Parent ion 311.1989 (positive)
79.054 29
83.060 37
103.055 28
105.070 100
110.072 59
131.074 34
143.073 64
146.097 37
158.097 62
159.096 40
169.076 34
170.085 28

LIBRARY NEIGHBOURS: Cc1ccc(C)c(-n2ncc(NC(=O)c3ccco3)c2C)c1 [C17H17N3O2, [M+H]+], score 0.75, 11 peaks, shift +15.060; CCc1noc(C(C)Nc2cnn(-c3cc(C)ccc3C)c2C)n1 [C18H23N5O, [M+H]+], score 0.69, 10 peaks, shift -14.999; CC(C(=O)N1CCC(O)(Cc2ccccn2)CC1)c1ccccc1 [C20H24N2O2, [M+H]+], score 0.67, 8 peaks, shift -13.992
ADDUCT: [M+H]+
FORMULA: C17H22N6
PRECURSOR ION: C17H23N6+
NAME: 1-(2,5-dimethylphenyl)-5-methyl-N-[1-(2-methyl-2H-1,2,3-triazol-4-yl)ethyl]-1H-pyrazol-4-amine
SMILES: Cc1ccc(C)c(-n2ncc(NC(C)c3cnn(C)n3)c2C)c1
INSTRUMENT: Bruker timsTOF Pro 2
COLLISION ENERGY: 60 eV
CCS: 173.0
